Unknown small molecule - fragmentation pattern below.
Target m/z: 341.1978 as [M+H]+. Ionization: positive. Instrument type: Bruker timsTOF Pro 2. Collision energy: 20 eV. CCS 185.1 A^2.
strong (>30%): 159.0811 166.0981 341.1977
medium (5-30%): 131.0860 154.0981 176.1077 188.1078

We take [M+H]+, so the intact neutral weighs 341.1978 - 1.0073 = 340.1905 Da.
How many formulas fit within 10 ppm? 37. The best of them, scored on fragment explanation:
C12H24N10S -0.3 ppm, 100%
C16H25FN4O3 -1.6 ppm, 100%
C19H24N4O2 +1.8 ppm, 100%
C14H25ClN8 +4.3 ppm, 100%
Fragments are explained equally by C19H24N4O2 and C12H24N10S; identified formula C19H24N4O2 (+1.8 ppm, RDBE 10).
With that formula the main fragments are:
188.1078 C12H14NO+, loss of C7H11N3O
176.1077 C11H14NO+, loss of C8H11N3O
166.0981 C8H12N3O+, loss of C11H13NO
159.0811 C11H11O+, loss of C8H14N4O
131.0860 C10H11+, loss of C9H14N4O2
Taken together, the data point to Cc1ccc(C2CC2)c(C(=O)NCC2CCOC2c2nnc(C)[nH]2)c1 (C19H24N4O2).
